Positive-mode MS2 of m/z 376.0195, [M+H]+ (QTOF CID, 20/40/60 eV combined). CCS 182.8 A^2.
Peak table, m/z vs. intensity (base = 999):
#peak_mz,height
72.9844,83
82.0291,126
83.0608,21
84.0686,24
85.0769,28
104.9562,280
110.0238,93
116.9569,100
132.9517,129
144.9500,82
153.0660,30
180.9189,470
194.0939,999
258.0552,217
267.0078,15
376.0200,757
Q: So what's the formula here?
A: C13H14ClN3O4S2
Q: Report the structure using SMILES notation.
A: Cc1cc(C(=O)N2CCN(S(=O)(=O)c3ccc(Cl)s3)CC2)on1
